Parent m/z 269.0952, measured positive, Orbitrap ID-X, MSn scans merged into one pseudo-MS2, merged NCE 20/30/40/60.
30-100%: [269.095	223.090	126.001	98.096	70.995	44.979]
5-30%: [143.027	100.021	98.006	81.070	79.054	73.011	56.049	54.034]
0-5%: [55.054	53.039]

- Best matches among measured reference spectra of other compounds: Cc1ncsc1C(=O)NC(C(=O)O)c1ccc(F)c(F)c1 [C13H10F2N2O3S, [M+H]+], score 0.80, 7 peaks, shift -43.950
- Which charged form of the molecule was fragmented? [M+H]+
- Determine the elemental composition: C12H16N2O3S
- Top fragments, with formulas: 223.090 C11H15N2OS+, 126.001 C5H4NOS+, 100.021 C4H6NS+, 98.096 C6H12N+, 98.006 C4H4NS+
- Annotation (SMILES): Cc1ncsc1C(=O)NC1(C(=O)O)CCCCC1
